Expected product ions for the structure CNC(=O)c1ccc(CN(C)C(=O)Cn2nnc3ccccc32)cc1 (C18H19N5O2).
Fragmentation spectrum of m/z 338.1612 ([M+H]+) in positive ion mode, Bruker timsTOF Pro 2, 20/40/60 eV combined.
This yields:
120.0817, 1.00
148.0765, 0.90
219.1133, 0.48
310.1557, 0.36
177.1028, 0.20
176.0714, 0.18
338.1622, 0.13
145.0292, 0.09
91.0550, 0.06
118.0421, 0.06
146.0610, 0.06
162.0918, 0.05
CCS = 171.5
